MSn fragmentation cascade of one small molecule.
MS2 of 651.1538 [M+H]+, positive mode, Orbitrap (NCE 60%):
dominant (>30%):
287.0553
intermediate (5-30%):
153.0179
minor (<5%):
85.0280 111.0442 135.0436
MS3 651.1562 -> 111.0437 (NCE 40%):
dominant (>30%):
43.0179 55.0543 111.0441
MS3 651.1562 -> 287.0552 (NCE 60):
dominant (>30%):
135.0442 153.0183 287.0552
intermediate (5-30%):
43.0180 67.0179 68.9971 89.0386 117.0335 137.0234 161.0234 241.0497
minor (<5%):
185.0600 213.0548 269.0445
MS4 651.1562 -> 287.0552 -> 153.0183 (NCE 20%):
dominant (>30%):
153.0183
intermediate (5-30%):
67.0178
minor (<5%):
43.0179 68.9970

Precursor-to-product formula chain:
C29H31O17+ -(C23H24O15)-> C6H7O2+
C29H31O17+ -(C14H20O11)-> C15H11O6+ -(C8H6O2)-> C7H5O4+
Formula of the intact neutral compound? C29H30O17
Suggested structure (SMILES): CC(=O)OC1C(O)C(C)OC(OC2C(Oc3cc(O)c4c(=O)cc(-c5ccc(O)c(O)c5)oc4c3)OC(C(=O)O)C(O)C2O)C1O
